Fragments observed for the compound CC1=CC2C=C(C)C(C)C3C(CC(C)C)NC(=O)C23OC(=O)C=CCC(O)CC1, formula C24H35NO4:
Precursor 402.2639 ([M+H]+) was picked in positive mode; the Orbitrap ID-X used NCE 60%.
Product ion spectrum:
86.096 25
91.054 20
93.070 24
105.070 23
107.086 16
119.086 100
121.065 12
131.086 16
133.101 17
145.101 13
159.117 16
162.092 12
